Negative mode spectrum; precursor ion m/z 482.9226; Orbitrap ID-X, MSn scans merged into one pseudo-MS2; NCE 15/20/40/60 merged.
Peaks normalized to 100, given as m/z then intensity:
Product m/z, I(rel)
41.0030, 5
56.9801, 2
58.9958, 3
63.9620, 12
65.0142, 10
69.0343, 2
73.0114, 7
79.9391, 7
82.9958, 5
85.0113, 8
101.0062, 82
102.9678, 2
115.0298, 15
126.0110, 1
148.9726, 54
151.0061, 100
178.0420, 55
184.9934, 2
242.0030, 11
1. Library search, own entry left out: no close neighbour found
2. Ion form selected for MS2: [M-H]-
3. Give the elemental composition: C18H14BrClN2O3S2
4. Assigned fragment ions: 178.0420 C10H9ClN-; 151.0061 C7H4ClN2-; 115.0298 C7H3N2-; 101.0062 C4H5OS-; 85.0113 C4H5S-; 82.9958 C4H3S-; 73.0114 C3H5S-; 63.9620 O2S-
5. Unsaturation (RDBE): 12
6. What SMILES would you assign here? O=C(N=C1SC2CS(=O)(=O)CC2N1c1ccc(Cl)cc1)c1ccc(Br)cc1
